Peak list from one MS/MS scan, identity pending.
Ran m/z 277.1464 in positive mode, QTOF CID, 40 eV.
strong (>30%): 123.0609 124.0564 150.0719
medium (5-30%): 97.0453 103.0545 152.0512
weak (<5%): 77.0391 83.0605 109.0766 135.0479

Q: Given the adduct [M+H]+, what is the neutral mass? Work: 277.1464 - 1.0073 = 276.1391 Da.
How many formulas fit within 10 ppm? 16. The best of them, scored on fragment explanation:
C14H17FN4O +1.8 ppm, 100%
C11H18F2N4O2 -2.4 ppm, 75%
C12H22FN2O2P -4.2 ppm, 75%
C7H14F2N10 +7.3 ppm, 100%
Coverage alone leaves C14H17FN4O and C7H14F2N10 tied. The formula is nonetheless C14H17FN4O (+1.8 ppm, RDBE 8).
Given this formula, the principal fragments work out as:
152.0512 C8H7FNO+, loss of C6H11N3
150.0719 C9H9FN+, loss of C5H9N3O
135.0479 C8H6FN+, loss of C6H12N3O
124.0564 C7H7FN+, loss of C7H11N3O
123.0609 C8H8F+, loss of C6H10N4O
97.0453 C6H6F+, loss of C8H12N4O
Portions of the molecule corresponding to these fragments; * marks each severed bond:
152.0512 *C(C(N)=O)c1ccc(F)cc1
150.0719 *CCNC(*)c1ccc(F)cc1
135.0479 *CNC(*)c1ccc(F)cc1
124.0564 *NC(*)c1ccc(F)cc1
Annotated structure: 2-(4-fluorophenyl)-2-{[2-(4-methyl-1H-pyrazol-1-yl)ethyl]amino}acetamide (C14H17FN4O), Cc1cnn(CCNC(C(N)=O)c2ccc(F)cc2)c1
